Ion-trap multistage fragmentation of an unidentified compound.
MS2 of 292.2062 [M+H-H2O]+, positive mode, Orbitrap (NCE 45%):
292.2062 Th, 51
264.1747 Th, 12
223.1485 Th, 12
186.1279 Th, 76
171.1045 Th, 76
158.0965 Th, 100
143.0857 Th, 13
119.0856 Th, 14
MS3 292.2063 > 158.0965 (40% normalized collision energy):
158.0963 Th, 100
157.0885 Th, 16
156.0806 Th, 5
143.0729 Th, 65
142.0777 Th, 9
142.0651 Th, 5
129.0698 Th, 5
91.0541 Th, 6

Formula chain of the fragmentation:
C21H26N+ -(C10H14)-> C11H12N+
Determine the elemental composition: C21H27NO. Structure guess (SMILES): c1c(C)cc(C)cc1C(O)(c1cc(C)cc(C)c1)C1CCCN1.
